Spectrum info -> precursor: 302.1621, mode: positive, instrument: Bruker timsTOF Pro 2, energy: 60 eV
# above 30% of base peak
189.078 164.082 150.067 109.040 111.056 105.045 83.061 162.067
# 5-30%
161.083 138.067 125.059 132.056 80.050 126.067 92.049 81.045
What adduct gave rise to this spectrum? [M+H]+. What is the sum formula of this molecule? C15H19N5O2. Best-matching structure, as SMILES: Cn1ccnc(N2CCCC(c3noc(C4CC4)n3)C2)c1=O. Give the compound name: 3-[3-(5-cyclopropyl-1,2,4-oxadiazol-3-yl)piperidin-1-yl]-1-methyl-1,2-dihydropyrazin-2-one.
